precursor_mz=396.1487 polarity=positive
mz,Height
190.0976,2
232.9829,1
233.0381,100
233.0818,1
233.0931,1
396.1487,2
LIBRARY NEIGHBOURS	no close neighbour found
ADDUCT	[M+H]+
NEUTRAL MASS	395.1416
CANDIDATE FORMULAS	C20H21N5O2S (-0.4 ppm), C14H20F3N5O5 (-0.6 ppm), C28H17N3 (-2.1 ppm), C10H27FN5O6PS (+2.7 ppm), C15H16F3N9O (-4.0 ppm); 59 CHNOPSFCl formulas within 5 ppm
FORMULA	C20H21N5O2S
SMILES	C1CN(c2ccccn2)CCN1C(=O)c1sc2nc3n(c(=O)c2c1C)CCC3
NAME	3-METHYL-2-{[4-(2-PYRIDYL)PIPERAZINO]CARBONYL}-7,8-DIHYDROPYRROLO[1,2-A]THIENO[2,3-D]PYRIMIDIN-4(6H)-ONE
INSTRUMENT	Orbitrap ID-X
COLLISION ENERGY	NCE 30%
